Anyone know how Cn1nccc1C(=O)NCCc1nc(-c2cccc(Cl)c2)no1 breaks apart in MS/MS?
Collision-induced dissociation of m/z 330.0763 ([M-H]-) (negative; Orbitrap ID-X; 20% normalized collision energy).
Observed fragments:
strong (>30%): 124.051 [C5H6N3O-] 193.018 [C9H6ClN2O-]
medium (5-30%): 41.998 [CNO-] 56.014 [C2H2NO-]
